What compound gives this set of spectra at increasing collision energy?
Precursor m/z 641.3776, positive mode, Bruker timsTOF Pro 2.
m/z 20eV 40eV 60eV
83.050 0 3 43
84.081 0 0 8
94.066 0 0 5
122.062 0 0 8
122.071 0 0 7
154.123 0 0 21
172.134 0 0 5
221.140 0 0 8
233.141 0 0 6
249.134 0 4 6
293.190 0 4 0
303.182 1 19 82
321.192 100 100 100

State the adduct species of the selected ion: [2M+H]+. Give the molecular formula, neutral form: C16H24N4O3. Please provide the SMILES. CC1(C)CN(C(=O)C2CCCc3[nH]nnc32)CC2(CCOC2)O1.
